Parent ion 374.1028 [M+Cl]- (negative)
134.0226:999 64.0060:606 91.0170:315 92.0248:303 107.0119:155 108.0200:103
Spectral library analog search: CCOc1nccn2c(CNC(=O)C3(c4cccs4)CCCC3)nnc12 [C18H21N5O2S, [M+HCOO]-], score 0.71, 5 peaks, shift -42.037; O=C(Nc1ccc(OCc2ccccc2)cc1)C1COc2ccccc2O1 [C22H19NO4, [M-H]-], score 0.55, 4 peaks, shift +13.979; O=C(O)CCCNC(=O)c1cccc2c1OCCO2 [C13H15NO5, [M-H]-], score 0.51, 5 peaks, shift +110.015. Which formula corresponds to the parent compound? C17H17N5O3. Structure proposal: CCOc1nccn2c(CNC(=O)c3ccc(C(C)=O)cc3)nnc12. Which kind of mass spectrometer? Orbitrap ID-X. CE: NCE 60.
